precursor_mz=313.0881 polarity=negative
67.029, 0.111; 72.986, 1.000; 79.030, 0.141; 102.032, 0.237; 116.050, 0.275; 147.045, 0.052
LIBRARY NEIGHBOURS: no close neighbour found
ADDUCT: [M-H]-
NEUTRAL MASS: 314.0950
FORMULA: C14H14N6OS
PRECURSOR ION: C14H13N6OS-
NAME: 1-(5-benzyl-1,3,4-thiadiazol-2-yl)-3-[(1H-pyrazol-3-yl)methyl]urea
SMILES: c1c[nH]nc1CNC(=O)Nc1nnc(Cc2ccccc2)s1
INSTRUMENT: Bruker timsTOF Pro 2
COLLISION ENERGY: 60 eV
CCS: 190.2
